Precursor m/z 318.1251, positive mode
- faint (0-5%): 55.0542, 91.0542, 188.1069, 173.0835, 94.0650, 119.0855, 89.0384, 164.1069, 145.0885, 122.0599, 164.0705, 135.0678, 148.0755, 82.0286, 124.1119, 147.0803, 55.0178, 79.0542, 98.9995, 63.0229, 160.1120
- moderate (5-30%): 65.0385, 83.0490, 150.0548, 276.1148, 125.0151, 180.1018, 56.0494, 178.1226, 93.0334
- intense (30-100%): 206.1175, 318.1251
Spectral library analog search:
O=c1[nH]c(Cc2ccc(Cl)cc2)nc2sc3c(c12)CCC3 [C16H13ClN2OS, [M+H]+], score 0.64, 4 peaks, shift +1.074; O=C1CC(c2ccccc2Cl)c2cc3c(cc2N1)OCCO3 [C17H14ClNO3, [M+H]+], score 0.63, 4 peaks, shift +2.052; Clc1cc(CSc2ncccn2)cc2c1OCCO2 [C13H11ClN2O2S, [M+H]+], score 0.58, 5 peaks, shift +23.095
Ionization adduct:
[M+H]+
Identify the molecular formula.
C18H20ClNO2
Write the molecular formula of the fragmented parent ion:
C18H21ClNO2+
Main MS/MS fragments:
276.1148 C16H19ClNO+, 206.1175 C12H16NO2+, 180.1018 C10H14NO2+, 150.0548 C8H8NO2+, 125.0151 C7H6Cl+, 83.0490 C5H7O+, 65.0385 C5H5+, 56.0494 C3H6N+
List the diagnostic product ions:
125.0151 = chlorobenzyl, 91.0542 = benzyl/tropylium
Structure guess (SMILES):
CN1C(=O)CC(c2ccc(Cl)cc2)C2=C1CC(C)(C)CC2=O
MS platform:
Orbitrap ID-X, MSn scans merged into one pseudo-MS2
Energy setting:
NCE 20/40/45/60 merged
